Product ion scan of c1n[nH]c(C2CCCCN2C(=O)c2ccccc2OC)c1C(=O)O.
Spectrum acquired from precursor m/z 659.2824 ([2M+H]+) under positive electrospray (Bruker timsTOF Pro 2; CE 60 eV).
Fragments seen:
+++ [> 30 %]: [135.0435 [C8H7O2+]]
++ [5–30 %]: [149.0708 [C8H9N2O+], 262.1340]
CCS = 246.3
